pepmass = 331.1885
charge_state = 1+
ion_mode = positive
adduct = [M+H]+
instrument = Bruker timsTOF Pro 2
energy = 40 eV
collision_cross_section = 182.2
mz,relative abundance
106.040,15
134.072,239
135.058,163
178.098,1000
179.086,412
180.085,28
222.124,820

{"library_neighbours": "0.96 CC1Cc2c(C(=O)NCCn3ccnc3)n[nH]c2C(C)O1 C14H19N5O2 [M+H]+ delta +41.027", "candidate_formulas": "C13H23FN6O3 (-1.0 ppm), C16H22N6O2 (+2.4 ppm), C18H31ClOS (+8.5 ppm); 38 CHNOPSFCl formulas within 10 ppm", "formula": "C16H22N6O2", "smiles": "CC1Cc2c(C(=O)NCCn3cnnc3C3CC3)n[nH]c2C(C)O1"}
